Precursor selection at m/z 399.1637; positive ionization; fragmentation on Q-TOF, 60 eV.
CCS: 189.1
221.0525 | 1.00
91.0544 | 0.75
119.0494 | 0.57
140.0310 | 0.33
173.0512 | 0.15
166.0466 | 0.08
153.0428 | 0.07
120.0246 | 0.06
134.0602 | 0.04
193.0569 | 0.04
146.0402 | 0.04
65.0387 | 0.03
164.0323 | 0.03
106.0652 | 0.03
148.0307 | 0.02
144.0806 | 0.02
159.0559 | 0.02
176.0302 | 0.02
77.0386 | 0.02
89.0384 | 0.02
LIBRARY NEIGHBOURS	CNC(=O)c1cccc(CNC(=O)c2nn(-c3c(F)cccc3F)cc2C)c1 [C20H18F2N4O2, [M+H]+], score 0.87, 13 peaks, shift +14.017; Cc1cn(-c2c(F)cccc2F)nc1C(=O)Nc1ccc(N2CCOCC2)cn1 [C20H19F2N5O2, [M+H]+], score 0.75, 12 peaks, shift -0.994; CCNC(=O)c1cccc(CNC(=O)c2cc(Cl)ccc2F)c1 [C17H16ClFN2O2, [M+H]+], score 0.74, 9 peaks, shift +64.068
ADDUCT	[M+H]+
NEUTRAL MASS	398.1554
FORMULA	C21H20F2N4O2
SMILES	c1(C(=O)NCc2cccc(C(=O)NCC)c2)nn(-c2c(F)cccc2F)cc1C
NAME	1-(2,6-difluorophenyl)-N-{[3-(ethylcarbamoyl)phenyl]methyl}-4-methyl-1H-pyrazole-3-carboxamide
